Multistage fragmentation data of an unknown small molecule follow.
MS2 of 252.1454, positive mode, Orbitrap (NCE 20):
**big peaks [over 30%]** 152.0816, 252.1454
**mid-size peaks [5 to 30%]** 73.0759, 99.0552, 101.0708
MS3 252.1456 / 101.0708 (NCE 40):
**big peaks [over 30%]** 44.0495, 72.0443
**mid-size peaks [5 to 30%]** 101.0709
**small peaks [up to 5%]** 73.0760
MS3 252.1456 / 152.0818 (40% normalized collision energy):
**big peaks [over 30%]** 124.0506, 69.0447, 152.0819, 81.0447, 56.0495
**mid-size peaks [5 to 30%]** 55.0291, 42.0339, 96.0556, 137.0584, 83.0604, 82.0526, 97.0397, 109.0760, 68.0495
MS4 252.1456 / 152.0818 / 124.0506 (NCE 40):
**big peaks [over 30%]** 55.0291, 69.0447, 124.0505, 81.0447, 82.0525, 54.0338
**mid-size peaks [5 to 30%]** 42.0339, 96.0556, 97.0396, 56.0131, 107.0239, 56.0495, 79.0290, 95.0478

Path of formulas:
C11H18N5O2+, minus C7H9N3O gives C4H9N2O+
C11H18N5O2+, minus C4H8N2O gives C7H10N3O+, minus C2H4 gives C5H6N3O+
ADDUCT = [M+H]+
FORMULA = C11H17N5O2
SMILES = CCc1nn(C)cc1NC(=O)N1CCNC(=O)C1
